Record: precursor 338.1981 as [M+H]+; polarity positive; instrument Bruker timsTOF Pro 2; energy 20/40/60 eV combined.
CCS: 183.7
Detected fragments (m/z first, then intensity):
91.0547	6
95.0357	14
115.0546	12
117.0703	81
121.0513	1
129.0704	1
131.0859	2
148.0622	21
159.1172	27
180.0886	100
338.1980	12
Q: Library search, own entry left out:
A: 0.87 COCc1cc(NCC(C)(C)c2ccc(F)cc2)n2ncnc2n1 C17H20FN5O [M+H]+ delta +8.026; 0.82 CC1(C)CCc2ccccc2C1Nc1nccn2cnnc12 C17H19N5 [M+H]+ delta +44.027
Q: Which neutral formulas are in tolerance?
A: C19H23N5O (+1.7 ppm), C19H31NS2 (+3.1 ppm), C18H27NO5 (+5.6 ppm); 23 CHNOPSFCl formulas within 10 ppm
Q: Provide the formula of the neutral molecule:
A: C19H23N5O
Q: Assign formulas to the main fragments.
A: 180.0886 C7H10N5O+, 159.1172 C12H15+, 148.0622 C6H6N5+, 117.0703 C9H9+, 115.0546 C9H7+
Q: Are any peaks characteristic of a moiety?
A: 91.0547 = benzyl/tropylium
Q: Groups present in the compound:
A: methoxy; benzene ring; pyrimidine
Q: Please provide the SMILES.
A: c12ncnn1c(NC1c3ccccc3CCCC1C)cc(COC)n2
